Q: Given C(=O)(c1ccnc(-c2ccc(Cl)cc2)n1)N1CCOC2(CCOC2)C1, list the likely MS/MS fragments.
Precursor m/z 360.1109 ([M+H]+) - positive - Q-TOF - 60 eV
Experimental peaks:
- above 30% of base peak: 189.022,138.011,191.038,162.012
- 5-30%: 155.061,83.050,111.000
- below 5%: 129.045,164.027,216.033,128.050
